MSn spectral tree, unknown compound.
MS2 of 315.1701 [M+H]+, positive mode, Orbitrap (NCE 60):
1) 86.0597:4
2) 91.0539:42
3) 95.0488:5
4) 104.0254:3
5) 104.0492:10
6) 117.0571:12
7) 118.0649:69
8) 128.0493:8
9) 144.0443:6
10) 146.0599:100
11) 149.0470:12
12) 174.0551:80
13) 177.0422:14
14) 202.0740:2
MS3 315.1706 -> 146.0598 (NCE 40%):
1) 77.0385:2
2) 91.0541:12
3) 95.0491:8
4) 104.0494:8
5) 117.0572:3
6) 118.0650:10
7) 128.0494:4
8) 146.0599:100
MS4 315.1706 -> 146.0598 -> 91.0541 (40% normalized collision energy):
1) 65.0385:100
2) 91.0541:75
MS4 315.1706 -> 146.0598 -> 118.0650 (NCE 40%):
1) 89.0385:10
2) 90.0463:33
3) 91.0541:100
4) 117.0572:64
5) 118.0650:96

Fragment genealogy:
C18H23N2O3+ -(C9H15NO2)-> C9H8NO+ -(C2HNO)-> C7H7+
C18H23N2O3+ -(C9H15NO2)-> C9H8NO+ -(CO)-> C8H8N+
1. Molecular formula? C18H22N2O3
2. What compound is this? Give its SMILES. COc1c(C(=O)N2CCOCC2CC2CC2)[nH]c2ccccc12
